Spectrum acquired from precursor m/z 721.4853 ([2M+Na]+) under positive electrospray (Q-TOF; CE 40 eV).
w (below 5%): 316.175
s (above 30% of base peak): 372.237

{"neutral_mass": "349.2478", "formula": "C18H31N5O2", "smiles": "CNC(=O)C1CCCN(C(=O)NC(C)c2cn(C(C)(C)C)nc2C)C1", "name": "N1-[1-(1-tert-butyl-3-methyl-1H-pyrazol-4-yl)ethyl]-N3-methylpiperidine-1,3-dicarboxamide"}
